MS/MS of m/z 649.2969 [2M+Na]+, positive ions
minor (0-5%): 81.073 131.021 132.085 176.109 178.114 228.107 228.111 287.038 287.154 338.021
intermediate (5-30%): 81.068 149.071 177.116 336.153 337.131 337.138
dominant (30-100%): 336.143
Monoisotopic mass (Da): 313.1539
Q: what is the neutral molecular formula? C16H19N5O2
Annotate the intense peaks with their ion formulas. 336.143 C16H19N5NaO2+, 149.071 C8H9N2O+, 131.021 C5H4N2NaO+
Annotation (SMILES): Cc1c[nH]nc1C(=O)Nc1cc(C(N)=O)ccc1N1CCCC1
Instrument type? Bruker timsTOF Pro 2
Energy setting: 60 eV
Collision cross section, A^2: 252.4
